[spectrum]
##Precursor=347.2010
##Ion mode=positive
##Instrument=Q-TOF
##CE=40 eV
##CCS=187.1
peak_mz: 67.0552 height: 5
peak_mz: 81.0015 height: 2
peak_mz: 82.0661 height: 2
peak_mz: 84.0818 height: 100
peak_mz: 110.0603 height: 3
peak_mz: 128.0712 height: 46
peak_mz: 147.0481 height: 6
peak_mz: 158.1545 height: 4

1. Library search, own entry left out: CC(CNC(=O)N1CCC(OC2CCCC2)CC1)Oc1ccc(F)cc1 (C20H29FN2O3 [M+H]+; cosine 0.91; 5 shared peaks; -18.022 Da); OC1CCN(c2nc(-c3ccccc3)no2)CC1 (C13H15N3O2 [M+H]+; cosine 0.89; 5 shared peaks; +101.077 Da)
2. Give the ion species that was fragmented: [M+H]+
3. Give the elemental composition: C16H30N2O4S
4. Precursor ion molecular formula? C16H31N2O4S+
5. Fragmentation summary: 147.0481 C6H11O2S+; 128.0712 C6H10NO2+; 84.0818 C5H10N+
6. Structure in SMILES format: CC(C)COC1CCN(C(=O)NCC2(CS(C)(=O)=O)CC2)CC1
